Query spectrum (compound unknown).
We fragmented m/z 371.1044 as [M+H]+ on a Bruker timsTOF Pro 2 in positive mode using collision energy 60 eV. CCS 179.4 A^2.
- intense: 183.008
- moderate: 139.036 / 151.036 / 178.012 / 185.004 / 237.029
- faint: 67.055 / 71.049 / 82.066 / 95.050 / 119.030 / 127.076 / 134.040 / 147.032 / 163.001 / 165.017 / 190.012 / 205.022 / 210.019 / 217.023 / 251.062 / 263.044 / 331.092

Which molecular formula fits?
C17H17F3N2O2S
Structure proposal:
COC(=O)C1CCN(c2nc(-c3ccccc3C(F)(F)F)cs2)CC1
